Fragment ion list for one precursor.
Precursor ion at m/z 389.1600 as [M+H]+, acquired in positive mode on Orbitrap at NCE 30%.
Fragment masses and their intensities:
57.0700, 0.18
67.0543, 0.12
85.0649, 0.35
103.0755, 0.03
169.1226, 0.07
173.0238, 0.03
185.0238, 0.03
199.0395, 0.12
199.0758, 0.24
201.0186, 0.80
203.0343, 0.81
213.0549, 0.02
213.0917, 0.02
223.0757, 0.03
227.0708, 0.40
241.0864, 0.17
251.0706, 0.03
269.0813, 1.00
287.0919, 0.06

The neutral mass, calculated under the [M+H]+ assumption, is 389.1600 - 1.0073 = 388.1527 Da.
Mass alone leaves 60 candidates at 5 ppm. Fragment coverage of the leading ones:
C13H26ClFN4O6 +0.6 ppm, 55%
C12H26FN4O7P +1.1 ppm, 64%
C21H24O7 +1.3 ppm, 99%
C22H20N4O3 -2.1 ppm, 41%
C11H22F2N6O7 +2.4 ppm, 59%
Taking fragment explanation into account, C21H24O7 ranks highest (+1.3 ppm; RDBE 10).
Identify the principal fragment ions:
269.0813 C16H13O4+, loss of C5H12O3
241.0864 C15H13O3+, loss of C6H12O4
227.0708 C14H11O3+, loss of C7H14O4
203.0343 C11H7O4+, loss of C10H18O3
201.0186 C11H5O4+, loss of C10H20O3
199.0395 C12H7O3+, loss of C9H18O4
85.0649 C5H9O+, loss of C16H16O6
67.0543 C5H7+, loss of C16H18O7
57.0700 C4H9+, loss of C17H16O7; butyl cation
Substructure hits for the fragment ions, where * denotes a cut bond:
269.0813 *C(COc1c2occc2cc2ccc(=O)oc12)C(*)(C)C
203.0343 *Oc1c2occc2cc2ccc(=O)oc12
201.0186 *Oc1c2occc2cc2ccc(=O)oc12
85.0649 *C(=O)CC(C)C
Final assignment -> Heraclenol 2'-O-isovalerate, C21H24O7, CC(C)CC(=O)OC(COc1c2occc2cc2ccc(=O)oc12)C(C)(C)O
Name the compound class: Coumarins and derivatives / Furanocoumarins
